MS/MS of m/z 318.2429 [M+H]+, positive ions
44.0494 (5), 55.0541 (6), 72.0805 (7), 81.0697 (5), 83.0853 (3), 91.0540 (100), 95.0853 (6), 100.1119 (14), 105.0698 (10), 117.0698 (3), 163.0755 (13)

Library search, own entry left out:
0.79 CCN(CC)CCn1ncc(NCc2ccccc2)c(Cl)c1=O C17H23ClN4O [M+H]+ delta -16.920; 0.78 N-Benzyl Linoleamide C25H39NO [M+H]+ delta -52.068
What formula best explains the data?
C20H31NO2
Fragmentation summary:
163.0755 C10H11O2+; 100.1119 C6H14N+; 91.0540 C7H7+
How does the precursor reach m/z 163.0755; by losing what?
C10H21N
Output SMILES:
CCN(CC)CCOC(=O)C(c1ccccc1)C1CCCCC1
Which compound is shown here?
drofenine
MS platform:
Orbitrap ID-X
Energy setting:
NCE 60
